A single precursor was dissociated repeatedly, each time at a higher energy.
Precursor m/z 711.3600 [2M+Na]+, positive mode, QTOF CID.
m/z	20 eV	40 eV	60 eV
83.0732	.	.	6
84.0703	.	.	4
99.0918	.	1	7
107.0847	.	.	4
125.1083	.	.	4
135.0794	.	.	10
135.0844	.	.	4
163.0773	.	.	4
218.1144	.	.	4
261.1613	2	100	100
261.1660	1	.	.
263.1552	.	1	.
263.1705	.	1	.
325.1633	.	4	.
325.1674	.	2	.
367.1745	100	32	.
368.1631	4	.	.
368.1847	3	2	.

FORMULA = C18H24N4O3
SMILES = Cc1ccc(OC(C)C(=O)N2CCN(Cc3noc(C)n3)CC2)cc1
